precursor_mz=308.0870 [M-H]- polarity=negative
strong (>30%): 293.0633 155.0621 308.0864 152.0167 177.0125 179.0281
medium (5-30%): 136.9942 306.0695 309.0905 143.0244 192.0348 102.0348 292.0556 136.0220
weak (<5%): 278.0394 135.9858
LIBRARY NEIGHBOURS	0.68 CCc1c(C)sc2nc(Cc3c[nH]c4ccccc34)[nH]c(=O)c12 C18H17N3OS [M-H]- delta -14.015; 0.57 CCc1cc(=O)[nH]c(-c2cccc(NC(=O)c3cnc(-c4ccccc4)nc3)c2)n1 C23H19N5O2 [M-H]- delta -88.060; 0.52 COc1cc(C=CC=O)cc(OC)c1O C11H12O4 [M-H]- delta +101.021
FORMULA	C17H15N3OS
SMILES	CCc1cc2c(=O)[nH]c(Cc3c[nH]c4ccccc34)nc2s1
INSTRUMENT	Bruker timsTOF Pro 2
COLLISION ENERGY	40 eV
CCS	180.1
